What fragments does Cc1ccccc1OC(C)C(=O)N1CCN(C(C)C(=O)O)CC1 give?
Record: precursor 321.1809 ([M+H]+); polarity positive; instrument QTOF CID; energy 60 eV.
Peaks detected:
Abundant [30-100%]:
91.0553 [C7H7+], 113.1081 [C6H13N2+]
Less abundant [5-30%]:
83.0614 [C4H7N2+], 97.0768 [C5H9N2+], 107.0502 [C7H7O+], 112.1006 [C6H12N2+], 115.0550 [C9H7+]
Low abundance [0-5%]:
107.0862 [C8H11+], 111.0930 [C6H11N2+], 117.0706 [C9H9+], 135.0810 [C9H11O+]
CCS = 174.0
